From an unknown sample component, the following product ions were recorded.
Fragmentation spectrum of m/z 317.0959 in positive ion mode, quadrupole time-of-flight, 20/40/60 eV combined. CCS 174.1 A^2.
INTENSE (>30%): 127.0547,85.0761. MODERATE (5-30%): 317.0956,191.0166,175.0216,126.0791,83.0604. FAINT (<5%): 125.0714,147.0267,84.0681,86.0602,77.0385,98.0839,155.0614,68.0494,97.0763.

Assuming [M+H]+, what neutral mass results? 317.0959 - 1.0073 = 316.0886 Da.
63 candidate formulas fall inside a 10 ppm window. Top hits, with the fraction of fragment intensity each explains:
C8H18ClFN6O2S +0.5 ppm, 97%
C9H22ClN4O2PS -1.1 ppm, 97%
C16H16N2O3S +1.5 ppm, 100%
C13H17FN2O4S -2.2 ppm, 100%
C10H17N6O2PS +4.7 ppm, 100%
Tie-break: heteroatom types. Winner C16H16N2O3S (+1.5 ppm, RDBE 10); runner-up C13H17FN2O4S needs more element kinds.
The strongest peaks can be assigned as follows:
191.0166 C10H7O2S+, loss of C6H10N2O
175.0216 C10H7OS+, loss of C6H10N2O2
127.0547 C10H7+, loss of C6H10N2O3S
126.0791 C6H10N2O+, loss of C10H7O2S
85.0761 C4H9N2+, loss of C12H8O3S
The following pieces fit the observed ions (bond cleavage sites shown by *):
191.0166 *S(=O)(=O)c1ccc2ccccc2c1
127.0547 *c1ccc2ccccc2c1
126.0791 *Cc1nc(CCC)no1
The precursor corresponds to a C16H16N2O3S species with structure CCCc1noc(CS(=O)(=O)c2ccc3ccccc3c2)n1.
Isomers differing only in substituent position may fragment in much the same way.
